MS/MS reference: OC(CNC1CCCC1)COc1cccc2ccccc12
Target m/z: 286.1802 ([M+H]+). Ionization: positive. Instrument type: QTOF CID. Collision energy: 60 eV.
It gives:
69.0700   8 <C5H9+>
74.0601   12 <C3H8NO+>
77.0384   9 <C6H5+>
84.0809   16 <C5H10N+>
91.0539   5 <C7H7+>
115.0544   42 <C9H7+>
117.0700   8 <C9H9+>
127.0545   100 <C10H7+>
128.0615   63 <C10H8+>
129.0695   42 <C10H9+>
141.0714   8 <C11H9+>
152.0628   12 <C12H8+>
153.0701   34 <C12H9+>
155.0861   21 <C12H11+>
157.0645   5 <C11H9O+>
165.0703   24 <C13H9+>
168.0567   9 <C12H8O+>
CCS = 168.4
